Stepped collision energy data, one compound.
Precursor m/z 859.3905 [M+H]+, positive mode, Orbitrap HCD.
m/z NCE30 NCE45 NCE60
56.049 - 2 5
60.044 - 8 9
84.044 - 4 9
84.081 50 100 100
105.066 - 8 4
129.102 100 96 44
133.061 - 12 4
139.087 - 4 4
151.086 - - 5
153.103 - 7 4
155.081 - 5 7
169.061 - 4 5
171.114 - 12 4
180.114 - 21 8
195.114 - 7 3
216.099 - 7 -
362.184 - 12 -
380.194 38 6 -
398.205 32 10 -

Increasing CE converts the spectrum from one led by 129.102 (C6H13N2O+) to one led by 84.081 (C5H10N+).
Top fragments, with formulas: 180.114 C9H14N3O+, 171.114 C8H15N2O2+, 133.061 C4H9N2O3+, 129.102 C6H13N2O+, 84.081 C5H10N+. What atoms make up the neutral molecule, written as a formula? C33H54N12O15. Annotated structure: CC(NC(=O)C1CCC(=O)N1)C(=O)NC(CCCCN)C(=O)NC(CO)C(=O)NC(CCC(N)=O)C(=O)NCC(=O)NCC(=O)NC(CO)C(=O)NC(CC(N)=O)C(=O)O. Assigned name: Nonathymulin.
